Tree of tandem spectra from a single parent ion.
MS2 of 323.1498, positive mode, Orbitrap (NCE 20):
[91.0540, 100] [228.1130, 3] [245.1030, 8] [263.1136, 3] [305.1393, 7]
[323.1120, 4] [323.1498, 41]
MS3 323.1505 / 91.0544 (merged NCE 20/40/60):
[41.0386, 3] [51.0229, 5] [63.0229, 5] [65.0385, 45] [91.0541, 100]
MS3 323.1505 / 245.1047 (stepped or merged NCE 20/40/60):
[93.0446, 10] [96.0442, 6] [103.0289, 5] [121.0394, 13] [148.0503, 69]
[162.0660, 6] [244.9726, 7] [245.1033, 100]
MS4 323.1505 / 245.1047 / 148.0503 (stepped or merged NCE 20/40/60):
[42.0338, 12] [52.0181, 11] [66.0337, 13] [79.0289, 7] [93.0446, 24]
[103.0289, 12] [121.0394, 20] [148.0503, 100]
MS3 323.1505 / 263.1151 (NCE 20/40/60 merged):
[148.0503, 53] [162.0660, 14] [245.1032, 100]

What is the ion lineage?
C18H19N4O2+, minus C11H12N4O2 gives C7H7+
C18H19N4O2+, minus C6H6 gives C12H13N4O2+, minus C5H7NO gives C7H6N3O+
Question: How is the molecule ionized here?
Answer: [M+H]+
Question: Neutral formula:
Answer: C18H18N4O2
Question: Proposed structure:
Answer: O=C1CC(Cn2ccn3nccc3c2=O)CN1Cc1ccccc1
